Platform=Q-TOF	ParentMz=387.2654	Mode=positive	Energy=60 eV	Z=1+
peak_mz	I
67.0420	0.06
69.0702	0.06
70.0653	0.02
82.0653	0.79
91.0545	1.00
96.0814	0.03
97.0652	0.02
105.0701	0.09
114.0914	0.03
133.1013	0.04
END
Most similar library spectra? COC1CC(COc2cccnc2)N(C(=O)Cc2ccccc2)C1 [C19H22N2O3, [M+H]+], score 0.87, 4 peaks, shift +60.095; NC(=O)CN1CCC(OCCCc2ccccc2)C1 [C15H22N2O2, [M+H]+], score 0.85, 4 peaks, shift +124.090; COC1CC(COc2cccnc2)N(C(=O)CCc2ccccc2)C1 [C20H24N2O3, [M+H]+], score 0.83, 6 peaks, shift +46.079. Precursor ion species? [M+H]+. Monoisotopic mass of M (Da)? 386.2569. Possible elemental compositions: C23H34N2O3 (+3.1 ppm), C21H36F2N2S (+3.6 ppm), C16H31FN8O2 (+7.0 ppm); 29 CHNOPSFCl formulas within 10 ppm. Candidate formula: C23H34N2O3. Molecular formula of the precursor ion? C23H35N2O3+. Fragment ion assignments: 133.1013 C10H13+; 105.0701 C8H9+; 96.0814 C6H10N+; 91.0545 C7H7+; 82.0653 C5H8N+; 69.0702 C5H9+; 67.0420 C4H5N+. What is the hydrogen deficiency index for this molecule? 8. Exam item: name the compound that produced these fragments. N-{[3-hydroxy-1-(4-methyl-3-phenylpentanoyl)pyrrolidin-3-yl]methyl}-1-methylcyclobutane-1-carboxamide. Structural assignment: C1(O)(CNC(=O)C2(C)CCC2)CCN(C(=O)CC(c2ccccc2)C(C)C)C1.
